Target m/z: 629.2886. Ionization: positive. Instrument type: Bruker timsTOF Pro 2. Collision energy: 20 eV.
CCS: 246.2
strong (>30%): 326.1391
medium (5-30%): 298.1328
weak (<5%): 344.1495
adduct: [2M+Na]+
formula: C15H18FN5O
fragments: 326.1391 C15H18FN5NaO+
smiles: c1cc(-c2nnn(CC(=O)N(C)CC3CC3)n2)cc(C)c1F
